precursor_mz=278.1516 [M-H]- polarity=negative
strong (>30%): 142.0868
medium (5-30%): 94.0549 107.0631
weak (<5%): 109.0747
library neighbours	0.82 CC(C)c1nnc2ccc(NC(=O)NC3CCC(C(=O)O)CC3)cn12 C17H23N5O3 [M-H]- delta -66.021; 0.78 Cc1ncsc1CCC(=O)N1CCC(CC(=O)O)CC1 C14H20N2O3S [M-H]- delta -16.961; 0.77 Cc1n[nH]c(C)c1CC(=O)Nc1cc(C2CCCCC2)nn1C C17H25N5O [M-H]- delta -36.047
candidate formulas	C14H21N3O3 (+2.1 ppm), C13H26ClNO3 (-4.5 ppm), C12H18FN7 (-6.8 ppm), C14H24ClF2N (+8.4 ppm); 11 CHNOPSFCl formulas within 10 ppm
formula	C14H21N3O3
precursor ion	C14H20N3O3-
fragments	142.0868 C7H12NO2-; 109.0747 C6H9N2-; 94.0549 C5H6N2-
smiles	Cc1n[nH]c(C)c1CC(=O)N1CCCCC1CC(=O)O
instrument	Bruker timsTOF Pro 2
collision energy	60 eV
ccs	167.7
